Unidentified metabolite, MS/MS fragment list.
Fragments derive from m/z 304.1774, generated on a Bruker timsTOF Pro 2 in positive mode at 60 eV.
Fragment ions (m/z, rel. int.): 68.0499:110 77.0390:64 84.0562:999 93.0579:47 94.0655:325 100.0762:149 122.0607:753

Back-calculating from [M+H]+, 304.1774 - 1.0073 yields a neutral mass of 303.1701 Da.
14 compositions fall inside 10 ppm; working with C15H21N5O2 (+2.0 ppm; RDBE 8).
Diagnostic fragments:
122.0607 C7H8NO+, loss of C8H14N4O
100.0762 C5H10NO+, loss of C10H12N4O
94.0655 C6H8N+, loss of C9H14N4O2
93.0579 C6H7N+, loss of C9H15N4O2
84.0562 C3H6N3+, loss of C12H16N2O2
77.0390 C6H5+, loss of C9H17N5O2
68.0499 C4H6N+, loss of C11H16N4O2
Pieces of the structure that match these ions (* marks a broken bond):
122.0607 *C(=O)c1[nH]c(C)cc1C
100.0762 *C1CC(OC)CN1*
94.0655 *c1[nH]c(C)cc1C
93.0579 *c1[nH]c(C)cc1C
In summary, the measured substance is COC1CC(c2nncn2C)N(C(=O)c2[nH]c(C)cc2C)C1, of composition C15H21N5O2.
